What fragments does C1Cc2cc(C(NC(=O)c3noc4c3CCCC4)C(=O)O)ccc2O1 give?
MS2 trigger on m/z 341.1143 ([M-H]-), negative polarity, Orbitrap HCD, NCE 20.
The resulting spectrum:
41.9983 81 CNO-
69.0093 4
122.0614 22 C7H8NO-
134.0614 15 C8H8NO-
135.0455 11 C8H7O2-
144.0459 3 C9H6NO-
146.0614 8 C9H8NO-
152.0721 25 C8H10NO2-
161.0724 12 C9H9N2O-
164.0594 2 C8H8N2O2-
200.0597 100 C11H8N2O2-
201.0674 9 C11H9N2O2-
254.1196 5
297.1257 89 C17H17N2O3-
